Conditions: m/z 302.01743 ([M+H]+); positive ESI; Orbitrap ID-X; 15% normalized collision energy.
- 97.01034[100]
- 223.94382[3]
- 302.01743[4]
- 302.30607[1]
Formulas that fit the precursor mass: C13H13Cl2NOS (+2.2 ppm), C19H5ClFN (+2.3 ppm), C10H12N3O2PS2 (-2.3 ppm), C12H13ClNO2PS (+2.8 ppm); 31 CHNOPSFCl formulas within 5 ppm. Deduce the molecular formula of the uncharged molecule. C13H13Cl2NOS. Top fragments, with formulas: 97.01034 C5H5S+. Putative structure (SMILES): COc1c(Cl)cc(Cl)cc1CNCc1cccs1.
